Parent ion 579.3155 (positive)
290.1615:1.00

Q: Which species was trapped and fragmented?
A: [2M+H]+
Q: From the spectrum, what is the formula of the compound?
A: C14H19N5O2
Q: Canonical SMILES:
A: CN(Cc1cc[nH]n1)C(=O)C1CCCOC1c1cn[nH]c1
Q: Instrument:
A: Bruker timsTOF Pro 2
Q: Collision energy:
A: 20 eV
Q: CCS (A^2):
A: 225.1
